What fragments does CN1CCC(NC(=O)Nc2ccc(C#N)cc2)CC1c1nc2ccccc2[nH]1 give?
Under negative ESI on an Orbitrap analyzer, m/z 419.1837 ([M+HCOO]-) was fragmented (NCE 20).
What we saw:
373.177 100
229.146 53
255.125 15
117.046 3
